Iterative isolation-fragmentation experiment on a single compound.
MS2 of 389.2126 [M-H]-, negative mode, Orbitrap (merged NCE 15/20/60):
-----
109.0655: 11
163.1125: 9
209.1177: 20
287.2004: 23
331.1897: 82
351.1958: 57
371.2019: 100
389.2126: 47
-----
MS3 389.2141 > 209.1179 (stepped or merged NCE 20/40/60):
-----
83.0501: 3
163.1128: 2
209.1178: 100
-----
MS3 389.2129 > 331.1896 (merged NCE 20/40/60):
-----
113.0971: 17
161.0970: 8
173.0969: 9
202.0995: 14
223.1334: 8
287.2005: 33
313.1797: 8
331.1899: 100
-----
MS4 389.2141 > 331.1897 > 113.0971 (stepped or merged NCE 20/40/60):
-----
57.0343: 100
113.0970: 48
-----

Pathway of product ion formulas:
C20H31F2O5- -(C8H14F2O2)-> C12H17O3-
C20H31F2O5- -(F2H4O)-> C20H27O4- -(C13H14O3)-> C7H13O-
formula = C20H32F2O5
name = Lubiprostone
smiles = CCCCC(F)(F)C1(O)CCC2C(CC(=O)C2CCCCCCC(=O)O)O1
